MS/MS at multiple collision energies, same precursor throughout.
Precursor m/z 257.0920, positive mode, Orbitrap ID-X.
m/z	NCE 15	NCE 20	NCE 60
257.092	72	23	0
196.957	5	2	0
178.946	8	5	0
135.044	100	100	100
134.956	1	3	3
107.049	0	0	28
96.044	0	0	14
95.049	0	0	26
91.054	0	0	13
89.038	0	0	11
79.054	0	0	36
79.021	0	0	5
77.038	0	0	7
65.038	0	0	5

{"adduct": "[M+H]+", "fragments": "135.044 C8H7O2+, 107.049 C7H7O+, 95.049 C6H7O+, 91.054 C7H7+, 89.038 C7H5+, 79.054 C6H7+", "formula": "C14H12N2O3", "smiles": "O=C(O)c1cccc(CNC(=O)c2ccccn2)c1", "name": "3-{[(pyridin-2-yl)formamido]methyl}benzoic acid"}
